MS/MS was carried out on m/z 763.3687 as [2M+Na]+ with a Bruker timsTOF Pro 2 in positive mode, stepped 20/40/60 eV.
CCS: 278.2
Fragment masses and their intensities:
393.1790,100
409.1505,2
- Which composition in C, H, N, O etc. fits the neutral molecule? C21H26N2O4
- What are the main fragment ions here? 393.1790 C21H26N2NaO4+
- rdbe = 10
